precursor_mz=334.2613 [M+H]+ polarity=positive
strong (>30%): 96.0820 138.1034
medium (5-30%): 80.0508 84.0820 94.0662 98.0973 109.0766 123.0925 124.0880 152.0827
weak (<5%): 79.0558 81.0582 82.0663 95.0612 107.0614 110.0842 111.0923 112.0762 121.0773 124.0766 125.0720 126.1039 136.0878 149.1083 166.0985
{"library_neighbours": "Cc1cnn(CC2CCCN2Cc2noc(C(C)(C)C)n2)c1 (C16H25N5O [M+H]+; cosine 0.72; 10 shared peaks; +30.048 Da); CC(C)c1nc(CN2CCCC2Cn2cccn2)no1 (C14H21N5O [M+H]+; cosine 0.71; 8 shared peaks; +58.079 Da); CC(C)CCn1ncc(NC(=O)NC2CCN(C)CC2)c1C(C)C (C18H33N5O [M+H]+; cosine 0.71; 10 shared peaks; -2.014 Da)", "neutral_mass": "333.2529", "formula": "C18H31N5O", "fragments": "152.0827 C7H10N3O+, 138.1034 C7H12N3+, 124.0880 C6H10N3+, 123.0925 C7H11N2+, 109.0766 C6H9N2+, 98.0973 C6H12N+, 96.0820 C6H10N+, 84.0820 C5H10N+", "smiles": "Cc1nn(C)c(C)c1NC(=O)CN1CCCC1CN1CCCCC1", "instrument": "Bruker timsTOF Pro 2", "collision_energy": "60 eV", "ccs": "184.7"}
